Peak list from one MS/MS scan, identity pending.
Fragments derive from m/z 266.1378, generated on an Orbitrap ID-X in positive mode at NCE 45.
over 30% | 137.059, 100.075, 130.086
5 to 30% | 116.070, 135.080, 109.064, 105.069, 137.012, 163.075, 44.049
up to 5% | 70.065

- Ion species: [M+H]+
- What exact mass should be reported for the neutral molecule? 265.1314
- Fragment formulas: 137.059 C8H9O2+, 130.086 C6H12NO2+, 100.075 C5H10NO+
- Which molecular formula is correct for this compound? C14H19NO4
- What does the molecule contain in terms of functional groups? alcohol; methoxy; tertiary amine; benzene ring; pyrrolidine
- What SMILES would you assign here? COc1ccc2c(c1)CC(CN1CC(O)C(O)C1)O2
